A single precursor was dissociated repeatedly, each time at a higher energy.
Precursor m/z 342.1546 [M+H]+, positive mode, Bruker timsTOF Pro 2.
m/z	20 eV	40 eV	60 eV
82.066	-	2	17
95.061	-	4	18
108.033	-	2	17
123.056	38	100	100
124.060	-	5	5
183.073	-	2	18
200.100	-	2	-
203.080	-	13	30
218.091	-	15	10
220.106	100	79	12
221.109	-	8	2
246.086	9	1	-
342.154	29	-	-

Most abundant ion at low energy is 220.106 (C9H13F3N3+); at high energy it is 123.056 (C6H7N2O+).
formula: C15H18F3N5O
smiles: CCc1[nH]ncc1C(=O)N1CCC(c2ncc(C(F)(F)F)[nH]2)CC1
